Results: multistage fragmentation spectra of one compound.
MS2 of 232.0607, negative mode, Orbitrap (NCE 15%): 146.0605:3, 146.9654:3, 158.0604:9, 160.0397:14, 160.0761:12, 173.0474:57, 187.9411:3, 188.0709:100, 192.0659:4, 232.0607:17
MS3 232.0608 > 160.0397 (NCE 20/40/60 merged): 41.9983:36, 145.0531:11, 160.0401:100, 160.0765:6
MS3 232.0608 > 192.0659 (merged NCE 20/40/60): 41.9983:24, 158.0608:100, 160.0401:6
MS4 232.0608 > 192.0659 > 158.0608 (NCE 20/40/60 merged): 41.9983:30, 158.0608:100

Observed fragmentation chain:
C12H10NO4- -(C3H4O2)-> C9H6NO2-
C12H10NO4- -(C2O)-> C10H10NO3- -(H2O2)-> C10H8NO-
1. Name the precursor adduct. [M-H]-
2. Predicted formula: C12H11NO4
3. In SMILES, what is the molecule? Cc1ccc2c(c1)C(=O)N(C(C)C(=O)O)C2=O
